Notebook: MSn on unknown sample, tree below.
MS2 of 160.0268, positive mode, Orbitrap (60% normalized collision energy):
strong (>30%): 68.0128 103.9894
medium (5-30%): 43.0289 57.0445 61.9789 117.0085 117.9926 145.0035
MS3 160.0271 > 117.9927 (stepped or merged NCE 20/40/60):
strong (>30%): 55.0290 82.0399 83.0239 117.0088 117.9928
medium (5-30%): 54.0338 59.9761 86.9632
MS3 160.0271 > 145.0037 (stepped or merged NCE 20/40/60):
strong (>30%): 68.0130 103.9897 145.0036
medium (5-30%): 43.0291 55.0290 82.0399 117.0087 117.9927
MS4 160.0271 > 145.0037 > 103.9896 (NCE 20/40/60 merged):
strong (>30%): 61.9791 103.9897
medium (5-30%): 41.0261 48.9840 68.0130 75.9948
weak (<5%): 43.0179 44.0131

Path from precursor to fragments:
C5H7ClN3O+ -(C2H4N)-> C3H3ClN2O+
C5H7ClN3O+ -(CH3)-> C4H4ClN3O+ -(CHN2)-> C3H3ClNO+
Question: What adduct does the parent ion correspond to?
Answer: [M+H]+
Question: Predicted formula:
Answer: C5H6ClN3O
Question: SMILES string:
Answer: COc1cc(Cl)nnc1N
Question: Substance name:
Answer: 6-Chloro-4-methoxypyridazin-3-amine
